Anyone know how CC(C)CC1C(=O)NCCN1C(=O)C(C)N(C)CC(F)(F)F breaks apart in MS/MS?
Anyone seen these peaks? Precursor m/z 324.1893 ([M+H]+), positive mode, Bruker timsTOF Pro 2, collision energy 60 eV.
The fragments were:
MZ rel_int Ion
71.0728 7 C4H9N+
84.0805 2 C5H10N+
90.0718 11
92.0311 3 C3H4F2N+
112.0373 2 C3H5F3N+
120.0627 2 C5H8F2N+
140.0686 100 C5H9F3N+
Ion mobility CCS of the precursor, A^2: 171.4
